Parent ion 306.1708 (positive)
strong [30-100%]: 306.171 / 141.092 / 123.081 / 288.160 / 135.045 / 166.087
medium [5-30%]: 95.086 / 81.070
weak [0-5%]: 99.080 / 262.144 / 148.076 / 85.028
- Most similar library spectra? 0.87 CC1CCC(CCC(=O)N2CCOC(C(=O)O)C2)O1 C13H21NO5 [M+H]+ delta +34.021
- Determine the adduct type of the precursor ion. [M+H]+
- Which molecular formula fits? C17H23NO4
- Precursor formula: C17H24NO4+
- Interpreted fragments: 288.160 C17H22NO3+, 141.092 C8H13O2+, 123.081 C8H11O+
- Molecular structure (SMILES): CC1CCC(CCC(=O)N(C)Cc2ccc(C(=O)O)cc2)O1
- Which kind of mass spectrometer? Bruker timsTOF Pro 2
- Which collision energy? 20 eV
- Collision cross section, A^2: 177.3
